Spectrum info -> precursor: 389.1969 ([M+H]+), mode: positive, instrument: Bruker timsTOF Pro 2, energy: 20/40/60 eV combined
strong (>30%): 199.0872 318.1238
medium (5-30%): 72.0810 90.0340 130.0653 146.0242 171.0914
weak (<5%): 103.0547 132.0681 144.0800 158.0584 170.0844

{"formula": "C23H24N4O2", "smiles": "Cc1cc(C)n(-c2ccc(C(=O)Nc3ccccc3C(=O)N3CCCC3)cc2)n1", "name": "4-(3,5-dimethyl-1H-pyrazol-1-yl)-N-[2-(pyrrolidine-1-carbonyl)phenyl]benzamide"}
